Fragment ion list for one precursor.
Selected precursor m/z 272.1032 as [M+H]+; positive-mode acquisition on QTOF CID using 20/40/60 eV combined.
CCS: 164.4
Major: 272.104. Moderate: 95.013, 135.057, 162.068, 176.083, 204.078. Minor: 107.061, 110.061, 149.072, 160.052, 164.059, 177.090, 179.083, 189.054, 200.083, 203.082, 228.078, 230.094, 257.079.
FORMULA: C14H13N3O3
SMILES: c1ccc(C(=O)Nc2ccc3c(c2)n(C)c(=O)n3C)o1
